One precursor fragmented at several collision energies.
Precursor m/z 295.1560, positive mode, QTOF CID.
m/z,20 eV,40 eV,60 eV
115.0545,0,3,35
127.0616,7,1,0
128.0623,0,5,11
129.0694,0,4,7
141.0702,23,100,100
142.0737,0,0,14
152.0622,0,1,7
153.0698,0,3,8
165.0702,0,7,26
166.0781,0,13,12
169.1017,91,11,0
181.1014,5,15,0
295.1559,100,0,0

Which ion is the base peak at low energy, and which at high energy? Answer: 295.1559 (C17H19N4O+) and 141.0702 (C11H9+), respectively.
1. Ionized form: [M+H]+
2. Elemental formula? C17H18N4O
3. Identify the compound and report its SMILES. CC(Cc1ccc2ccccc2c1)NC(=O)Cn1cncn1
